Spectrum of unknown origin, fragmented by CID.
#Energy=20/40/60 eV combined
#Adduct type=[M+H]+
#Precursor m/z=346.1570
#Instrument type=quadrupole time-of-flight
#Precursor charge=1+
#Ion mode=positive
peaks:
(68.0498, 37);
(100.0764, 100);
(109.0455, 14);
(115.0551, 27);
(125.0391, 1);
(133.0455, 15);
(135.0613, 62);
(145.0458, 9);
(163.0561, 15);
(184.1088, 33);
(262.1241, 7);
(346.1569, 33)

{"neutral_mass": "345.1489", "precursor_ion": "C18H21FN3O3+", "fragments": "262.1241 C15H17FNO2+, 163.0561 C10H8FO+, 145.0458 C10H6F+, 135.0613 C9H8F+, 133.0455 C9H6F+, 109.0455 C7H6F+, 100.0764 C5H10NO+, 68.0498 C4H6N+", "diagnostic_ions": "109.0455 = fluorobenzyl", "formula": "C18H20FN3O3", "rdbe": "10", "groups": "amide, methoxy, benzene ring, pyrrolidine, aryl fluoride", "smiles": "COC1CC(c2nc(C)no2)N(C(=O)CC=Cc2ccccc2F)C1"}
